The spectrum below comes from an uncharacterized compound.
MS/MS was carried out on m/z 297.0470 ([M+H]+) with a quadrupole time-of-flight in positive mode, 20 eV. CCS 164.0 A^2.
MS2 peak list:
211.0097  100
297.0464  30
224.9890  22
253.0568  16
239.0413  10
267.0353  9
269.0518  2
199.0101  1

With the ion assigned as [M+H]+, the free molecule has mass 297.0470 - 1.0073 = 296.0397.
Accurate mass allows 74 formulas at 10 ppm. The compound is C13H13ClN2O2S (+3.7 ppm, 8 rings plus double bonds).
Sub-formulas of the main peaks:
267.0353 C12H12ClN2OS+, loss of formaldehyde (CH2O)
253.0568 C12H14ClN2S+, loss of CO2
239.0413 C11H12ClN2S+, loss of C2H2O2
224.9890 C9H6ClN2OS+, loss of C4H8O
211.0097 C9H8ClN2S+, loss of C4H6O2
So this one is N-(7-chloro-4-methyl-1,3-benzothiazol-2-yl)-3-methyloxetane-3-carboxamide, C13H13ClN2O2S, with SMILES Cc1ccc(Cl)c2sc(NC(=O)C3(C)COC3)nc12.
